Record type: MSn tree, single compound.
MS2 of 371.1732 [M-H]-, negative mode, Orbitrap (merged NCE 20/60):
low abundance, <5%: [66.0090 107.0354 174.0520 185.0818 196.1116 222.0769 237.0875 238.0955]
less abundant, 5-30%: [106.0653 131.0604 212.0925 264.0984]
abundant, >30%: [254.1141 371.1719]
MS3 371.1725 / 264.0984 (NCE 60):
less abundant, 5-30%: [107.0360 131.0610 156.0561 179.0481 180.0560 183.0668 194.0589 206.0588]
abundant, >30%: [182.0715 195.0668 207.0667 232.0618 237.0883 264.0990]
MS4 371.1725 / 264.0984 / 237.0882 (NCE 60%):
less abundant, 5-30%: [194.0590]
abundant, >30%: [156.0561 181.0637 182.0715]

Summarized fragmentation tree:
C20H19N8-, minus C7H9N gives C13H10N7-, minus CHN gives C12H9N6-
Q: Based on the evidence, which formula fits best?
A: C20H20N8
Q: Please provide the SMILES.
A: Cc1ccc(Nc2nc3c(N)nnc(N)c3nc2Nc2ccc(C)cc2)cc1
Q: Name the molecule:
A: GNF-Pf-285
